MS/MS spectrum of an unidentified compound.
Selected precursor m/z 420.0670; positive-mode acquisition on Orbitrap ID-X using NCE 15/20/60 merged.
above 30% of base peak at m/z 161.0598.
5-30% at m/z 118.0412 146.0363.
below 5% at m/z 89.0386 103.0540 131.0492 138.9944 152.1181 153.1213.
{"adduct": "[M+H]+", "neutral_mass": "419.0594", "precursor_ion": "C20H19ClNO5S+", "fragments": "161.0598 C10H9O2+", "formula": "C20H18ClNO5S", "rdbe": "12", "groups": "amide; sulfone; methoxy; benzene ring; furan; aryl chloride", "smiles": "COc1cccc2cc(CNC(=O)C3(S(=O)(=O)c4ccc(Cl)cc4)CC3)oc12"}
